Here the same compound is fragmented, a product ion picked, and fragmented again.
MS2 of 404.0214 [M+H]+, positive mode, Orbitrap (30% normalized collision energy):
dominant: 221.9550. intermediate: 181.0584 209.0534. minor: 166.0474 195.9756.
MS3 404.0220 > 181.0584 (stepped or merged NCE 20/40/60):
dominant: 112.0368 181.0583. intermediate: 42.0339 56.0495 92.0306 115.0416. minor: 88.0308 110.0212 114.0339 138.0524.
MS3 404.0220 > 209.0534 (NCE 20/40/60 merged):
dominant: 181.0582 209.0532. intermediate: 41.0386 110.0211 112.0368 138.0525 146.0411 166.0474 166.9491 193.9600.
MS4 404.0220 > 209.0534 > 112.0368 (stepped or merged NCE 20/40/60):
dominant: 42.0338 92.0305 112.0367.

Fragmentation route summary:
C15H14BrF3N3O2+ -(C9H6BrNO)-> C6H8F3N2O+
C15H14BrF3N3O2+ -(C8H6BrN)-> C7H8F3N2O2+ -(C4H3NO2)-> C3H5F3N+
1. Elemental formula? C15H13BrF3N3O2
2. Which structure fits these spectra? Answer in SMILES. c1cccc2[nH]c(C(=O)NC3CCN(CC(F)(F)F)C3=O)c(Br)c12
